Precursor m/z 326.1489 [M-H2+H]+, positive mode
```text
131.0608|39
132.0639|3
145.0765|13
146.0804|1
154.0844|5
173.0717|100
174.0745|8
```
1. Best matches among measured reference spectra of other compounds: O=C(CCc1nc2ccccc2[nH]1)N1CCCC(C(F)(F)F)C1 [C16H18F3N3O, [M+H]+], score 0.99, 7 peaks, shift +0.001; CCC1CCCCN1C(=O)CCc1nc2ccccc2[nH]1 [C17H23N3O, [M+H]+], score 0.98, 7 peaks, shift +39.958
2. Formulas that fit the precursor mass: C13H22ClN7O (-0.5 ppm), C10H25N5O5S (-1.1 ppm), C16H23F2N3S (-2.5 ppm), C18H21N3O3 (-3.1 ppm); 35 CHNOPSFCl formulas within 10 ppm
3. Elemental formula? C18H21N3O3
4. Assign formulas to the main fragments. 173.0717 C10H9N2O+, 145.0765 C9H9N2+, 131.0608 C8H7N2+
5. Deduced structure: COC1CCCCN(CC(=O)N2CCc3c(C#N)cccc32)C1=O
6. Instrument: Bruker timsTOF Pro 2
7. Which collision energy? 40 eV
8. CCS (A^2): 171.8
